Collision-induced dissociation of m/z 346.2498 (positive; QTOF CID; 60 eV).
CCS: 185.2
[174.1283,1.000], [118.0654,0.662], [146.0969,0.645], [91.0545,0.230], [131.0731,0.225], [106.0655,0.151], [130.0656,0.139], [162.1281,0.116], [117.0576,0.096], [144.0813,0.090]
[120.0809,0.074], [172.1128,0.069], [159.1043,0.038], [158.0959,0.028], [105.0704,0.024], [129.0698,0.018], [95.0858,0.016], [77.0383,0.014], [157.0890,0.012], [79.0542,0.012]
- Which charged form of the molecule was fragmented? [M+H]+
- What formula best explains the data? C20H31N3O2
- Major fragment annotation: 174.1283 C12H16N+; 146.0969 C10H12N+; 118.0654 C8H8N+
- Peaks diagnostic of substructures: 91.0545 = benzyl/tropylium
- Which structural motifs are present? alcohol, aniline nitrogen, urea, benzene ring, piperidine
- Any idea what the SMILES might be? O=C(NCc1ccccc1N1CCCCC1)NCC1CCCC(O)C1
